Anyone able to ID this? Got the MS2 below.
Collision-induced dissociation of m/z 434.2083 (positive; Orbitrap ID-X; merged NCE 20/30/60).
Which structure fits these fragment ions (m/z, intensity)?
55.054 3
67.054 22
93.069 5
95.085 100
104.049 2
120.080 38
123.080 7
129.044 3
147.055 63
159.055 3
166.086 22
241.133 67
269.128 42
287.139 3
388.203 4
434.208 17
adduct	[M+H]+
neutral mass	433.2002
fragments	269.128 C16H17N2O2+, 241.133 C15H17N2O+, 166.086 C9H12NO2+, 147.055 C8H7N2O+, 123.080 C8H11O+, 120.080 C8H10N+, 95.085 C7H11+, 67.054 C5H7+
formula	C25H27N3O4
rdbe	14
smiles	O=C(NC(Cc1ccccc1)C(=O)O)C1CCC(Cn2cnc3ccccc3c2=O)CC1
name	N-()trans-4-)(4-oxoquinazolin-3(4H)-yl)methyl(cyclohexylcarbonyl)-L-phenylalanine
